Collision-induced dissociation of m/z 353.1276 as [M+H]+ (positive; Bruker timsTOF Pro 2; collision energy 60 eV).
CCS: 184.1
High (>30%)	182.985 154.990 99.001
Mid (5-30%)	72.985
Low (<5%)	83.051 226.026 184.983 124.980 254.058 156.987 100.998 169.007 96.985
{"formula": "C17H21ClN2O4", "smiles": "C(C)N1CCN(C(=O)c2cc(Cl)c3c(c2)OCO3)CC12CCOC2"}
